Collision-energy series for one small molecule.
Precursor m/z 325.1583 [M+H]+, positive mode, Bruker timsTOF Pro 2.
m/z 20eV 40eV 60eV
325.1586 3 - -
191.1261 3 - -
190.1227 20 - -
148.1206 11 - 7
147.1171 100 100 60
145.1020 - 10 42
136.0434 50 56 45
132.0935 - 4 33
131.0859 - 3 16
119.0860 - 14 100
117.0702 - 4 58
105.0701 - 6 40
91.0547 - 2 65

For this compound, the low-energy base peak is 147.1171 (C11H15+) and the high-energy base peak is 119.0860 (C9H11+).
- From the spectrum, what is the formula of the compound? C16H24N2O3S
- Structure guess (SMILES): Cc1cc(C)c(CCNC(=O)N2CCS(=O)(=O)CC2)c(C)c1
